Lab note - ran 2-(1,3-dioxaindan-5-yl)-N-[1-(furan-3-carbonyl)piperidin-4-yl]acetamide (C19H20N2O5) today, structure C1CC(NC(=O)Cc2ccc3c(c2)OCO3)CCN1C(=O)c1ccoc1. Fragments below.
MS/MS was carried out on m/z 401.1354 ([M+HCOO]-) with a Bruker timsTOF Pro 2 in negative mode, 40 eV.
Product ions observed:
**abundant** 135.045 [C8H7O2-],107.050 [C7H7O-]
**less abundant** 219.080,133.030 [C8H5O2-],106.042 [C7H6O-]
**low abundance** 356.136 [C19H20N2O5-],355.134,327.098 [C17H15N2O5-],89.038 [C7H5-]
